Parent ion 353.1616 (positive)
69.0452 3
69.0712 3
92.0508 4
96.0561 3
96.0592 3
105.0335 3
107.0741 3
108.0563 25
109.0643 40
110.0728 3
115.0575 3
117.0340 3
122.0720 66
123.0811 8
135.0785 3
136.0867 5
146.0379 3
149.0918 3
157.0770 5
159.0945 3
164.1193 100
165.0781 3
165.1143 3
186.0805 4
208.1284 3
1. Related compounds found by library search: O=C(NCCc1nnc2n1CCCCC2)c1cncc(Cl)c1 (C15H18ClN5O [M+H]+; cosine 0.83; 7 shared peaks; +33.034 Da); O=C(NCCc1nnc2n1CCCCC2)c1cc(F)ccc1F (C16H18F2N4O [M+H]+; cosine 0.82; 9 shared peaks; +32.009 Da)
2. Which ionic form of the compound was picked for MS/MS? [M+H]+
3. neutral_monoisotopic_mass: 352.1535
4. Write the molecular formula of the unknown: C19H20N4O3
5. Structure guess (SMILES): O=C(NCCc1nnc2n1CCCCC2)c1cc(=O)c2ccccc2o1
6. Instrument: Bruker timsTOF Pro 2
7. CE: 60 eV
8. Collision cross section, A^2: 190.2
